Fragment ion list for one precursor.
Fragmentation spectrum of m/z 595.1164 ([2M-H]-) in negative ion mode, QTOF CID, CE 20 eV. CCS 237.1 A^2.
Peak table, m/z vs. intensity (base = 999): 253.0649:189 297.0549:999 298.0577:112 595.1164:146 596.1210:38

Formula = C12H14N2O5S
Smiles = O=C(O)c1cccc(C(=O)NC2CCCS(=O)(=O)C2)n1
